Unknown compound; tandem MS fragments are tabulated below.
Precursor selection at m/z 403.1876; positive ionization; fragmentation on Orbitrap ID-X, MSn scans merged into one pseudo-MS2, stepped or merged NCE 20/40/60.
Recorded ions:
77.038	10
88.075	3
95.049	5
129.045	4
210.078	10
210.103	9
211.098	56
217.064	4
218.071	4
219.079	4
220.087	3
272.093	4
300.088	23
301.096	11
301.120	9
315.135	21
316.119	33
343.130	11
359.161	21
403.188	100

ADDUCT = [M+H]+
NEUTRAL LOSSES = C4H9NO (morpholine) to 316.119
FORMULA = C22H22N6O2
SMILES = O(C)c1ccc(Nc2nc(N3CCOCC3)c3cnn(-c4ccccc4)c3n2)cc1
